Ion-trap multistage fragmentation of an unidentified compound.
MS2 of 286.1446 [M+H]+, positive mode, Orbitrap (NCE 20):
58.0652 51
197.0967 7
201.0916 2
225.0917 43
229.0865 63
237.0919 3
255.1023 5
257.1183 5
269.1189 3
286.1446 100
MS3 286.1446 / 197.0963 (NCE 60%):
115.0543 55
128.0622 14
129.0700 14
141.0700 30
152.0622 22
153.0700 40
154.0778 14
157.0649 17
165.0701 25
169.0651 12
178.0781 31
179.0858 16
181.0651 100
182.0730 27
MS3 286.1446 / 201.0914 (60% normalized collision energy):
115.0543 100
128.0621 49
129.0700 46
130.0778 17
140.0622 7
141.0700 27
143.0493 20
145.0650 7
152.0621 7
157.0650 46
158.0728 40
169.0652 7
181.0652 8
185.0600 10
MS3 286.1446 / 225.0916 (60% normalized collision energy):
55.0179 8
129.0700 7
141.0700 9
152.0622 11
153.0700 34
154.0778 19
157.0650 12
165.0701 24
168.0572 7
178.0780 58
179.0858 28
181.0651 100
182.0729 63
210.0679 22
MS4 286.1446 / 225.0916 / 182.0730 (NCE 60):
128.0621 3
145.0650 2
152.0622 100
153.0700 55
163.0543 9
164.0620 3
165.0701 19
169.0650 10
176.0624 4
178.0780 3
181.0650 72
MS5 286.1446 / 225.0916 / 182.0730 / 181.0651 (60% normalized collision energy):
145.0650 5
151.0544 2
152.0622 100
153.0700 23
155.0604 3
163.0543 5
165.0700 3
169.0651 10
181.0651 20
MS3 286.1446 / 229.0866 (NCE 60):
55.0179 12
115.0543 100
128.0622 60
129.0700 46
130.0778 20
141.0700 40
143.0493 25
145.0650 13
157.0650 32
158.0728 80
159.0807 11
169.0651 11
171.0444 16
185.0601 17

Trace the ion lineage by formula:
C17H20NO3+, minus C3H7NO2 gives C14H13O+
C17H20NO3+, minus C4H7NO gives C13H13O2+
C17H20NO3+, minus C2H7NO gives C15H13O2+, minus C2H3O gives C13H10O+, minus H gives C13H9O+
C17H20NO3+, minus C3H7N gives C14H13O3+
1. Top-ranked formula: C17H19NO3
2. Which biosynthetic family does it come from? Alkaloids / Tyrosine alkaloids / Amarylidaceae alkaloids
3. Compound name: Galanthaminone
4. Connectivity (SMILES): COc1ccc2c3c1OC1CC(=O)C=CC31CCN(C)C2
